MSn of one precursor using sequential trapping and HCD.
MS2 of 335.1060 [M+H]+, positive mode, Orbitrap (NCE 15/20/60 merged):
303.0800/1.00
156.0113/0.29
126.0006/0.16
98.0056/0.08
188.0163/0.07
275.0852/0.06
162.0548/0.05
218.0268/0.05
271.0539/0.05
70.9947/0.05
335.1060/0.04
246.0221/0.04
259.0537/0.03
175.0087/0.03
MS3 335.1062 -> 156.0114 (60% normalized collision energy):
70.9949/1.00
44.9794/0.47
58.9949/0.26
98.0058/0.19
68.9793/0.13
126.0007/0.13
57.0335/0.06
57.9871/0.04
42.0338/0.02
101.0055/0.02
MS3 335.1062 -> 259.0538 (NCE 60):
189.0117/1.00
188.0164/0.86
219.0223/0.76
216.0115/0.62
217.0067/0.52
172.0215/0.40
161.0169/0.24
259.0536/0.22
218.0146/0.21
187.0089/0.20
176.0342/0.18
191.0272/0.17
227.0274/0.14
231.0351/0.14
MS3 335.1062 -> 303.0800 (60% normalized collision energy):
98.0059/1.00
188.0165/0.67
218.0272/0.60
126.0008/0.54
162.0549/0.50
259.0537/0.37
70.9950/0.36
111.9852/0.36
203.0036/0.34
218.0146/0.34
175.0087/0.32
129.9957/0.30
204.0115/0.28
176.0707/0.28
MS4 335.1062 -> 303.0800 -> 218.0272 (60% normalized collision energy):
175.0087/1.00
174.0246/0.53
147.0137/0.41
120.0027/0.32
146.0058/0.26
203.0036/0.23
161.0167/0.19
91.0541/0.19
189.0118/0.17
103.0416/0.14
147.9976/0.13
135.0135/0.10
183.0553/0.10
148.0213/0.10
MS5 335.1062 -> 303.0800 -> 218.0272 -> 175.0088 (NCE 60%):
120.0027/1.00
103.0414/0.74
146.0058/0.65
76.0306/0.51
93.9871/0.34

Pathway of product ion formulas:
C16H19N2O4S+ -(C10H13NO2)-> C6H6NO2S+
C16H19N2O4S+ -(C3H8O2)-> C13H11N2O2S+
C16H19N2O4S+ -(CH4O)-> C15H15N2O3S+
Question: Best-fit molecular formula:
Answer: C16H18N2O4S
Question: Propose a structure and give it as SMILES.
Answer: COCc1ncsc1C(=O)N1CC(C)Oc2ccc(OC)cc21
